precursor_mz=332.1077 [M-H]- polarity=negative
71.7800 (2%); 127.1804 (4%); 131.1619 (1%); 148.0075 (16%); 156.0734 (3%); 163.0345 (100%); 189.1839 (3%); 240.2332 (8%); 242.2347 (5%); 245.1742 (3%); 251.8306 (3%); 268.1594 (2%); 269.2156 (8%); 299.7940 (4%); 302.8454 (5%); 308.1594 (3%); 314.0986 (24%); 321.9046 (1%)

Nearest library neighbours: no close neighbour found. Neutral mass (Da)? 333.1147. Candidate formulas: C16H19N3O3S (+0.8 ppm), C11H20ClN7OS (+3.4 ppm), C21H16FNO2 (-4.6 ppm), C9H24N3O6PS (+7.9 ppm); 64 CHNOPSFCl formulas within 10 ppm. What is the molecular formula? C16H19N3O3S. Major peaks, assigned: 314.0986 C16H16N3O2S-, 163.0345 C8H7N2S-. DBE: 9. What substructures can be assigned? carboxylic acid, amide, thiophene, pyrazole. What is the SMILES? Cn1cc(C(=O)NC2CCC(C(=O)O)CC2)c(-c2cccs2)n1. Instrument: Bruker timsTOF Pro 2. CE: 40 eV. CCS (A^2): 190.4.
